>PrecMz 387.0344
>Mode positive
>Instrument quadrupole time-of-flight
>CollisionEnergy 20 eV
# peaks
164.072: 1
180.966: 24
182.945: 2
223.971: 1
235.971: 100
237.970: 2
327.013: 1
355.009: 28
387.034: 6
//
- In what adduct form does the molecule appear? [M+H]+
- Molecular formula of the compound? C18H15BrN2O3
- Groups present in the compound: ester, methoxy, aniline nitrogen, benzene ring, aryl bromide
- Best-matching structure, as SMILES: c1ccc(NCc2ncc(-c3ccccc3Br)o2)cc1C(=O)OC
